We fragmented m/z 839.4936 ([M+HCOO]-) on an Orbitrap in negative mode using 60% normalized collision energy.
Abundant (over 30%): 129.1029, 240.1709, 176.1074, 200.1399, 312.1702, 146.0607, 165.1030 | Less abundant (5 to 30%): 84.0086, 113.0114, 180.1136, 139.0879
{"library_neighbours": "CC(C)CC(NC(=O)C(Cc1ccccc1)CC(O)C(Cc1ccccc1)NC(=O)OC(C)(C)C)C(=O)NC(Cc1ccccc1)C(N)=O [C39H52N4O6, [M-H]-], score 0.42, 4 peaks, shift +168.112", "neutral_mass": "794.4942", "formula": "C43H66N6O8", "fragments": "240.1709 C12H22N3O2-, 200.1399 C9H18N3O2-, 180.1136 C9H14N3O-, 176.1074 C11H14NO-, 165.1030 C9H13N2O-, 146.0607 C9H8NO-, 129.1029 C6H13N2O-, 84.0086 C3H2NO2-", "smiles": "CCN(CC)CCCCC(NC(=O)C(CC(C)C)NC(=O)C(C)NC(=O)C(Cc1ccccc1)NC(=O)c1ccc(C(C)(C)C)cc1)C(=O)NC(CO)C(=O)OC"}
